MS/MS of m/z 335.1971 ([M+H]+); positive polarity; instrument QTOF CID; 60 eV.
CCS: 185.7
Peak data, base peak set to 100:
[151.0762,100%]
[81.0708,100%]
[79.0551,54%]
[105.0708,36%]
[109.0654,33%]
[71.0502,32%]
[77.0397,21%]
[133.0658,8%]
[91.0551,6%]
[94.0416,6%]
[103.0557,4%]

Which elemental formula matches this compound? C18H26N2O4. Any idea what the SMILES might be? Cc1oc(C(C)C)cc1C(=O)N1CCN(C(=O)C2CCCO2)CC1.
